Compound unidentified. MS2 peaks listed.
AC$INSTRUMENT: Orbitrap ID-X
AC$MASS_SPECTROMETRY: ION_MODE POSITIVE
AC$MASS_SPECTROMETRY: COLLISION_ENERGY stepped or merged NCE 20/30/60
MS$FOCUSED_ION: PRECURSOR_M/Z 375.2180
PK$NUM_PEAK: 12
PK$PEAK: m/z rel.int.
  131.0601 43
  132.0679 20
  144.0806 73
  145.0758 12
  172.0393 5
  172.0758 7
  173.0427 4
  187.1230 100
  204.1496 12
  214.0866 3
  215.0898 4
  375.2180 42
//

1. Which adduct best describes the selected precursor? [M+H]+
2. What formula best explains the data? C23H26N4O
3. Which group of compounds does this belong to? Organoheterocyclic compounds > Indoles and derivatives
4. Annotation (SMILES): CC(C)CC(NC(=O)Cc1cn(C)c2ccccc12)c1nc2ccccc2[nH]1
